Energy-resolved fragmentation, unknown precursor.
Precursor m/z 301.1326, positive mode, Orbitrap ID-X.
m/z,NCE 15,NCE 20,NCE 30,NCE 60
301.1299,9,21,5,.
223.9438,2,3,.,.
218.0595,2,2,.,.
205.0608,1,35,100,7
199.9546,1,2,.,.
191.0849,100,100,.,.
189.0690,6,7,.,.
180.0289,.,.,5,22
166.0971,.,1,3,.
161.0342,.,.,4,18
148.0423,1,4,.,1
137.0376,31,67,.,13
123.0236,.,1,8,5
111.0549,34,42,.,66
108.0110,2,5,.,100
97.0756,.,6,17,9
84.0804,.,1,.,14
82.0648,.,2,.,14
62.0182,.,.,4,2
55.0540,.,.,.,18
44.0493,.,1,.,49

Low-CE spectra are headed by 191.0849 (C7H15N2O2S+); high-CE spectra are headed by 108.0110 (C2H6NO2S+).
adduct	[M+H]+
fragments	191.0849 C7H15N2O2S+, 137.0376 C3H9N2O2S+, 111.0549 C5H7N2O+, 108.0110 C2H6NO2S+, 97.0756 C5H9N2+, 84.0804 C5H10N+, 82.0648 C5H8N+, 55.0540 C4H7+
formula	C12H20N4O3S
smiles	Cc1cnc(OC2CCN(S(=O)(=O)N(C)C)CC2)nc1
